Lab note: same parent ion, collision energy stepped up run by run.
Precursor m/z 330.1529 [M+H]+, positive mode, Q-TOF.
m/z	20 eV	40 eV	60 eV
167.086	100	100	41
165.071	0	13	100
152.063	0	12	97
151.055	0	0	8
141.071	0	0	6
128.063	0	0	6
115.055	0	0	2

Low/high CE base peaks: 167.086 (C13H11+) / 165.071 (C13H9+).
{"fragments": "167.086 C13H11+, 165.071 C13H9+", "formula": "C19H23NO2S", "smiles": "CS(=O)(=O)C1CCCN(C(c2ccccc2)c2ccccc2)C1"}
